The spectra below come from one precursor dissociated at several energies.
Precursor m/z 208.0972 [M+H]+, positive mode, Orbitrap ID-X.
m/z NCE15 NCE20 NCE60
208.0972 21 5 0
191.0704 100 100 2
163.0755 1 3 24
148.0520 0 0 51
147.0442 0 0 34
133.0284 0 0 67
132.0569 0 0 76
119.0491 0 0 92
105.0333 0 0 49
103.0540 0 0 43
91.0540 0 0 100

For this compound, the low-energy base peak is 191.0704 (C11H11O3+) and the high-energy base peak is 91.0540 (C7H7+).
- Which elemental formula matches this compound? C11H13NO3
- Which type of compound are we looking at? Cinnamic acid amides
- Proposed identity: 3,4-Dimethoxycinnamamide
- SMILES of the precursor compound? COc1ccc(C=CC(N)=O)cc1OC
